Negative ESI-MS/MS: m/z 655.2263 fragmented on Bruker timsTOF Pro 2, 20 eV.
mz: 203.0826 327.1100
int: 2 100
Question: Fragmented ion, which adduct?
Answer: [2M-H]-
Question: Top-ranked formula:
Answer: C16H16N4O4
Question: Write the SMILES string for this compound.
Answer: CN1C(=O)CC(C(=O)Nc2ccn(CC(=O)O)n2)c2ccccc21
